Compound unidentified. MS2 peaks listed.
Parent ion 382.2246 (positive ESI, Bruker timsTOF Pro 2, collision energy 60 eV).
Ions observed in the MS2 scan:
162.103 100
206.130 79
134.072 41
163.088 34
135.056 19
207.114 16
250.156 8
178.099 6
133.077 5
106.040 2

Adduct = [M+H]+
Precursor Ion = C21H28N5O2+
Formula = C21H27N5O2
Rdbe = 11
Smiles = CCn1nc(C(=O)NCCn2c(C)nc3ccccc32)c2c1C(C)OC(C)C2
